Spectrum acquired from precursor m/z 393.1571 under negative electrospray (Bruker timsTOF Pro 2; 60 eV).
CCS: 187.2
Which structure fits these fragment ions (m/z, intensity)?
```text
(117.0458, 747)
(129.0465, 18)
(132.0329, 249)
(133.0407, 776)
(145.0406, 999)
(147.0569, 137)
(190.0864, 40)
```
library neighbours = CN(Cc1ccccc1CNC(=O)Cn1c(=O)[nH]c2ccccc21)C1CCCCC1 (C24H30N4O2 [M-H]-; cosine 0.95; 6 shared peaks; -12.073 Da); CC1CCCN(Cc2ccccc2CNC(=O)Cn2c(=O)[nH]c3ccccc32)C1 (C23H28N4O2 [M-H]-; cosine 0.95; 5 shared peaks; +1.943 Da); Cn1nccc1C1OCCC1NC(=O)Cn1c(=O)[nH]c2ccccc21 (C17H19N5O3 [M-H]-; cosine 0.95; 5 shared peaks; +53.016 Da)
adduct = [M-H]-
formula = C21H22N4O4
precursor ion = C21H21N4O4-
fragments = 147.0569 C8H7N2O-; 145.0406 C8H5N2O-; 133.0407 C7H5N2O-; 132.0329 C7H4N2O-; 117.0458 C7H5N2-
rdbe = 13
smiles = c12ccccc1[nH]c(=O)n2CC(=O)NCc1ccc(C(=O)N2CCOCC2)cc1
name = N-{[4-(morpholine-4-carbonyl)phenyl]methyl}-2-(2-oxo-2,3-dihydro-1H-1,3-benzodiazol-1-yl)acetamide
